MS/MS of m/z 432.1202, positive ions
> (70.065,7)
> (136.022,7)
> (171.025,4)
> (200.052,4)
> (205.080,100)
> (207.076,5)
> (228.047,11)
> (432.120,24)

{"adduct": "[M+H]+", "formula": "C21H19F2N3O3S", "precursor_ion": "C21H20F2N3O3S+", "fragments": "228.047 C13H10NOS+, 200.052 C9H8F2NO2+, 171.025 C8H5F2O2+, 70.065 C4H8N+", "diagnostic_ions": "70.065 = pyrrolinium (proline/pyrrolidine immonium)", "smiles": "O=C(NCC(=O)N1CCCC1c1nc2ccccc2s1)c1ccccc1OC(F)F", "instrument": "Bruker timsTOF Pro 2", "collision_energy": "20 eV", "ccs": "190.4"}
